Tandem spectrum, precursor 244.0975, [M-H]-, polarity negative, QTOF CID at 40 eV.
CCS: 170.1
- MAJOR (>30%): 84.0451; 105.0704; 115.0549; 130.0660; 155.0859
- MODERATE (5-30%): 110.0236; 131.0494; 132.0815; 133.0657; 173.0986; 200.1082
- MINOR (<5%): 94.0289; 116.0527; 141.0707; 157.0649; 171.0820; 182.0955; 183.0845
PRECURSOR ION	C14H14NO3-
FORMULA	C14H15NO3
SMILES	C(=O)(O)C1CC1C(=O)NCC1Cc2ccccc21
NAME	2-[({bicyclo[4.2.0]octa-1,3,5-trien-7-yl}methyl)carbamoyl]cyclopropane-1-carboxylic acid
